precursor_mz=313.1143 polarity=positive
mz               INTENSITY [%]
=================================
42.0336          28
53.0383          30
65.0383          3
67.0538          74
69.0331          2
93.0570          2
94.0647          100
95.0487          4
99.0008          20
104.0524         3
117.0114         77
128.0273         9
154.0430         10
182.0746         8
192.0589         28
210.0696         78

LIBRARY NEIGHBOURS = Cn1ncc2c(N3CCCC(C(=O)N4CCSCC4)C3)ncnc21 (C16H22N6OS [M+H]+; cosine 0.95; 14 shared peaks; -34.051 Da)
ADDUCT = [M+H]+
NEUTRAL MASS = 312.1079
FORMULA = C13H20N4OS2
SMILES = Cc1nnc(N2CCCC(C(=O)N3CCSCC3)C2)s1
INSTRUMENT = Orbitrap ID-X
COLLISION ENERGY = 60% (normalized)
